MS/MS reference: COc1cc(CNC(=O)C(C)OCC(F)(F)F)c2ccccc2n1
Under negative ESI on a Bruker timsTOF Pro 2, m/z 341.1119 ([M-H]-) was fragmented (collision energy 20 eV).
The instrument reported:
- abundant (>30%): 341.113 [C16H16F3N2O3-] / 241.098 [C14H13N2O2-] / 245.074 / 281.094 [C16H13N2O3-] / 301.100 [C16H14FN2O3-] / 257.074 / 197.073
- less abundant (5-30%): 321.106 [C16H15F2N2O3-] / 253.098 [C15H13N2O2-] / 237.069 / 99.007 [C2H2F3O-] / 213.066 [C12H9N2O2-] / 79.001 [C2HF2O-] / 209.072 [C13H9N2O-]
- low abundance (<5%): 273.104 [C15H14FN2O2-] / 211.088 / 239.083 [C14H11N2O2-]
Collision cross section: 179.4
